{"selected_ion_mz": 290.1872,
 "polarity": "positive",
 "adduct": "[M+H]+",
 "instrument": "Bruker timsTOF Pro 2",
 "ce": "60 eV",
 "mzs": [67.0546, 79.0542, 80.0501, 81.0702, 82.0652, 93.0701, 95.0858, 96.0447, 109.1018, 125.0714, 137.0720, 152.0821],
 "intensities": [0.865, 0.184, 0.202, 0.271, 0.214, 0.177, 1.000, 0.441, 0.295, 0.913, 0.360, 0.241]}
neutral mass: 289.1790
formula: C16H23N3O2
rdbe: 7
smiles: Cn1nc(O)c2c1CN(C(=O)CC1CC3CCC1C3)CC2
